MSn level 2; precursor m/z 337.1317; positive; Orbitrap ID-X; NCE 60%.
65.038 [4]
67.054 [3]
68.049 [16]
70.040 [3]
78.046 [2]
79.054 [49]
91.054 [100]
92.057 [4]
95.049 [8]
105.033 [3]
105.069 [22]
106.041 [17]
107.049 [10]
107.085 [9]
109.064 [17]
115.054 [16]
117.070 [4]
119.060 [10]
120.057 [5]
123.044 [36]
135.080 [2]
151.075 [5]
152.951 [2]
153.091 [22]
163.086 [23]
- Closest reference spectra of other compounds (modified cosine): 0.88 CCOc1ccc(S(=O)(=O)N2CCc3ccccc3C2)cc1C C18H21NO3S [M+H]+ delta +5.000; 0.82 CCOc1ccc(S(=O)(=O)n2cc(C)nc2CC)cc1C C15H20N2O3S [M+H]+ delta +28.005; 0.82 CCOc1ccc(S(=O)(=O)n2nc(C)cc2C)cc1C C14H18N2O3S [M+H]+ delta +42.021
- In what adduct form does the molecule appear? [M+H]+
- exact_mass_neutral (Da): 336.1256
- Formula: C15H20N4O3S
- Give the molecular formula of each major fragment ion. 115.054 C9H7+, 109.064 C7H9O+, 107.085 C8H11+, 107.049 C7H7O+, 105.069 C8H9+, 91.054 C7H7+, 79.054 C6H7+, 68.049 C4H6N+
- Enter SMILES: CCOc1ccc(S(=O)(=O)N2CCC(n3nccn3)C2)cc1C
